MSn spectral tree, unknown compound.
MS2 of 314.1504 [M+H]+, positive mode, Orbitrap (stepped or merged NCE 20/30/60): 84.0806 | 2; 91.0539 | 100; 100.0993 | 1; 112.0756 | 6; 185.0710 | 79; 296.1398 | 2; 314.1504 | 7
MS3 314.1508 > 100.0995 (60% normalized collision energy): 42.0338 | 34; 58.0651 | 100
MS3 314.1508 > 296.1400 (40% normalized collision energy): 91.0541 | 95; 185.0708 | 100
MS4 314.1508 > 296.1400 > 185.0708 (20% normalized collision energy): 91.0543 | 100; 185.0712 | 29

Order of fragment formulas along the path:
C17H20N3O3+ -(H2O)-> C17H18N3O2+ -(C6H9NO)-> C11H9N2O+
formula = C17H19N3O3
smiles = O=C(O)C1CCCN(C(=O)c2cnn(Cc3ccccc3)c2)C1
